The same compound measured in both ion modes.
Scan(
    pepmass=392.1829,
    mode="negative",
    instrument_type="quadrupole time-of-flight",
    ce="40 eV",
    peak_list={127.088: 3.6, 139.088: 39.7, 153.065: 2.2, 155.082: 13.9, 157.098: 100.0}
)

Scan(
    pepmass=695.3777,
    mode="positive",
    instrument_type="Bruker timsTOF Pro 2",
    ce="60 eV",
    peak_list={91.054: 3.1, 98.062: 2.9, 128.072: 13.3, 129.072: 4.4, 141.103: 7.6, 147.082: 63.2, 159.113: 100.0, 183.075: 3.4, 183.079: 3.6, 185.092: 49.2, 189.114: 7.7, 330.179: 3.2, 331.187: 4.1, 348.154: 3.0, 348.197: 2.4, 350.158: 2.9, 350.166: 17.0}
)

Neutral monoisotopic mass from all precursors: 347.1847 from 392.1829 as [M+HCOO]-; 347.1852 from 695.3777 as [2M+H]+.
formula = C18H25N3O4
fragments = from the [2M+H]+ precursor, 185.092 C8H13N2O3+; 159.113 C7H15N2O2+; 147.082 C10H11O+; 141.103 C7H13N2O+; 128.072 C6H10NO2+
smiles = CNC(=O)CC1CN(C(=O)NCc2ccc3c(c2)CCOC3)CC1O
